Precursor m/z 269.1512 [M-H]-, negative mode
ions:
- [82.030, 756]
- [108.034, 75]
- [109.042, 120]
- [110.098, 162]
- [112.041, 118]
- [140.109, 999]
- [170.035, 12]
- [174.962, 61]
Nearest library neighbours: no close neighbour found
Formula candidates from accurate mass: C13H22N2O4 (+1.9 ppm), C16H21F3 (-3.9 ppm), C7H23N6O3P (+5.7 ppm), C11H19FN6O (-7.3 ppm), C12H25F2O2P (+9.1 ppm); 13 CHNOPSFCl formulas within 10 ppm
Suggest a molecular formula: C13H22N2O4
Which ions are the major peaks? 140.109 C8H14NO-, 110.098 C7H12N-, 82.030 C4H4NO-
Give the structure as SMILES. CC(C)CC(CNC(=O)C1CCC(=O)N1)CC(=O)O
What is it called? (3S)-5-methyl-3-{[(5-oxopyrrolidin-2-yl)formamido]methyl}hexanoic acid
MS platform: Bruker timsTOF Pro 2
Which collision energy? 60 eV
CCS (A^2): 168.2
